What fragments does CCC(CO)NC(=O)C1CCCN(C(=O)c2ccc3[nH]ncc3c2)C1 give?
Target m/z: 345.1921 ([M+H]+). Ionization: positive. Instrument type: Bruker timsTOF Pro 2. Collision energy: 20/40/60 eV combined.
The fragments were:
ions <- data.frame(m_z = c(90.0339, 117.0451, 145.0403, 183.1501, 256.1086, 327.1819, 345.1926),
  rel = c(0.121, 0.327, 1.000, 0.072, 0.103, 0.136, 0.283),
  ion = c("C6H4N+", "C7H5N2+", "C8H5N2O+", "C10H19N2O+", "C14H14N3O2+", "C18H23N4O2+", "C18H25N4O3+"))
CCS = 187.2
